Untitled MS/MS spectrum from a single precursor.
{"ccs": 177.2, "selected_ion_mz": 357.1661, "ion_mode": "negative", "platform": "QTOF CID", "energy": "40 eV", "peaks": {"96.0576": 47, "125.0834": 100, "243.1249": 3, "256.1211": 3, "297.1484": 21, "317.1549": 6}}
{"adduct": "[M-H]-", "formula": "C15H21F3N6O", "smiles": "Cc1nc(CCNC(=O)C(C)c2c(C)nn(CC(F)(F)F)c2C)n[nH]1"}
